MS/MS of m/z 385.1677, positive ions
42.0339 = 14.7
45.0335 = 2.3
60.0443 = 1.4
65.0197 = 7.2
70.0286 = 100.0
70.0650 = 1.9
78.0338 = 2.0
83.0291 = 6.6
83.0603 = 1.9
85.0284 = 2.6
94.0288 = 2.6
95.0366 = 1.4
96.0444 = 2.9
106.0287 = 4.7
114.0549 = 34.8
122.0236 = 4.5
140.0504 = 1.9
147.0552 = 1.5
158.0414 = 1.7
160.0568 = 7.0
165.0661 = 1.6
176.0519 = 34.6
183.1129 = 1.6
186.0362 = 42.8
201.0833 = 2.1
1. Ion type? [M+H]+
2. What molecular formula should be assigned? C17H22F2N4O4
3. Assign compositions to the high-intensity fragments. 186.0362 C8H6F2NO2+; 160.0568 C7H8F2NO+; 122.0236 C6H4NO2+; 114.0549 C5H8NO2+; 106.0287 C6H4NO+; 70.0286 C3H4NO+; 65.0197 C2H3F2+; 42.0339 C2H4N+
4. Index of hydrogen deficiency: 8
5. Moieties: amide; urea; pyridine; piperazine; morpholine
6. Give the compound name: 4-{4-[2-(2,2-difluoroethoxy)pyridine-4-carbonyl]piperazine-1-carbonyl}morpholine
7. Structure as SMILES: c1cnc(OCC(F)F)cc1C(=O)N1CCN(C(=O)N2CCOCC2)CC1
8. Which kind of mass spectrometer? Orbitrap ID-X
9. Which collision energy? 60% (normalized)
